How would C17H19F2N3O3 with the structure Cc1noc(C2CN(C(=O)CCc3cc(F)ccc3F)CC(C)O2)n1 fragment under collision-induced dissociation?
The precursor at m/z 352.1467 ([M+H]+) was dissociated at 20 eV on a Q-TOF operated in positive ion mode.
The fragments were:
m=184.1091 i=999
m=352.1476 i=833
m=141.0517 i=158
m=226.1045 i=88
m=169.0467 i=64
m=100.0764 i=47
m=268.1153 i=29
CCS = 168.8
